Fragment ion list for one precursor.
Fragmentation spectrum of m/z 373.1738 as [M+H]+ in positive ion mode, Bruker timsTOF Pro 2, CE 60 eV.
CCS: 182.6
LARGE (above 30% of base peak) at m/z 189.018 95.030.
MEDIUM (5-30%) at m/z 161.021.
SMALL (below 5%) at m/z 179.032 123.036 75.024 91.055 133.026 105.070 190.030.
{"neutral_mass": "372.1661", "precursor_ion": "C18H24F3N2O3+", "fragments": "189.018 C8H4F3O2+, 161.021 C7H4F3O+", "formula": "C18H23F3N2O3", "rdbe": "7", "groups": "amide, primary amine, benzene ring, piperidine, trifluoromethyl", "smiles": "NC1CCOC(C2CCN(C(=O)c3cccc(OC(F)(F)F)c3)CC2)C1"}
